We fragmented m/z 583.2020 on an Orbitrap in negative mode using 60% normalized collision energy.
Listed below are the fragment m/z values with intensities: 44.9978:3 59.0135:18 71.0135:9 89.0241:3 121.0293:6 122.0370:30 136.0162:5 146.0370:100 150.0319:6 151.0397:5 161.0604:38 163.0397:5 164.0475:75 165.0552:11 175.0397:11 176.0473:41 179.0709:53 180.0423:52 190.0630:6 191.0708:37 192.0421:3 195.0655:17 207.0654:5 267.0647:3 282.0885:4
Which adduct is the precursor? [M+HCOO]-
What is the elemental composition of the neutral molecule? C26H34O12
Which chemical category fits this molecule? Lignan glycosides
Which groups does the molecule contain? phenol; alcohol; methoxy; glycoside; benzene ring
SMILES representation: COc1cc(CC2(O)COC(c3ccc(OC4OC(CO)C(O)C(O)C4O)c(OC)c3)C2CO)ccc1O
Known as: Olivil 4'-O-beta-D-glucopyranoside
Taxa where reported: Eucommia ulmoides, Cerbera manghas
